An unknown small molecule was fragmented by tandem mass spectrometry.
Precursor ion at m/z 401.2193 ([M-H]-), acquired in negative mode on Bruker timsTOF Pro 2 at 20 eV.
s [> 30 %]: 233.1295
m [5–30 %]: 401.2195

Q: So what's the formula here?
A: C21H30N4O4
Q: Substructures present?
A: amide, lactam, methoxy, urea, benzene ring, piperazine
Q: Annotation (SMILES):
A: CCCN1CC(NC(=O)N2CCN(C(=O)c3ccc(C)c(OC)c3)CC2)CC1=O
